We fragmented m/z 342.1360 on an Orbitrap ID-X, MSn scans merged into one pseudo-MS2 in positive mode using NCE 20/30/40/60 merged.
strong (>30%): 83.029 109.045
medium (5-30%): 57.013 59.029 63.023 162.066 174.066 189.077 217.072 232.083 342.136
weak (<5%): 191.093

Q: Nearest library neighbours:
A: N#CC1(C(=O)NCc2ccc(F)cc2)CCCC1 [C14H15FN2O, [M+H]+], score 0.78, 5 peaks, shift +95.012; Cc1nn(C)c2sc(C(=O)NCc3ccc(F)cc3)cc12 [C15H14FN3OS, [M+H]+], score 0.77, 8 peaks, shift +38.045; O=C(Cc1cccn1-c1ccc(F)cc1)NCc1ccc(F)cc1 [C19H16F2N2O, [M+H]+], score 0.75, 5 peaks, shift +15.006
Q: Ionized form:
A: [M+H]+
Q: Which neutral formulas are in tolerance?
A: C17H16FN5O2 (-0.2 ppm), C11H21ClF5N3O (-1.8 ppm), C12H19F4N5S (-2.9 ppm), C12H16F5N5O (+3.6 ppm); 27 CHNOPSFCl formulas within 5 ppm
Q: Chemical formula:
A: C17H16FN5O2
Q: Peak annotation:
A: 232.083 C10H10N5O2+; 217.072 C10H9N4O2+; 191.093 C9H11N4O+; 189.077 C9H9N4O+; 174.066 C9H8N3O+; 162.066 C8H8N3O+; 109.045 C7H6F+
Q: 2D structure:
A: O=C(NCc1ccc(F)cc1)N1CCc2nc3cc[nH]n3c(=O)c2C1
